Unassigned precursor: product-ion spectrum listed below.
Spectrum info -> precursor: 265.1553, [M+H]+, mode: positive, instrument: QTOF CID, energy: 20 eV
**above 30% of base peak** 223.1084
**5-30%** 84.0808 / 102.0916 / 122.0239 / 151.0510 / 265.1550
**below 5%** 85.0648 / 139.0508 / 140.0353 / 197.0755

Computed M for [M+H]+: 265.1553 - 1.0073 = 264.1480
Formula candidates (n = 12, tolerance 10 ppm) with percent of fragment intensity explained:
C7H20N8OS -0.2 ppm, 89%
C14H20N2O3 +2.4 ppm, 98%
C9H21ClN6O +5.6 ppm, 97%
C8H21N6O2P +6.3 ppm, 75%
Rather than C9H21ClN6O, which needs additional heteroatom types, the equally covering C14H20N2O3 is selected (+2.4 ppm, RDBE 6).
Main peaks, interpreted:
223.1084 C11H15N2O3+, loss of propene (C3H6)
151.0510 C7H7N2O2+, loss of C7H14O
122.0239 C6H4NO2+, loss of C8H17NO
102.0916 C5H12NO+, loss of C9H9NO2
84.0808 C5H10N+, loss of C9H11NO3
Here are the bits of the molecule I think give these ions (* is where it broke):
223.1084 *Oc1cccnc1C(=O)N1CC(C)(CO)C1
122.0239 *Oc1cccnc1C(*)=O
102.0916 *N1CC(C)(CO)C1
84.0808 *CC1(C)CN(*)C1
The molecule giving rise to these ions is CC(C)Oc1cccnc1C(=O)N1CC(C)(CO)C1 (C14H20N2O3).
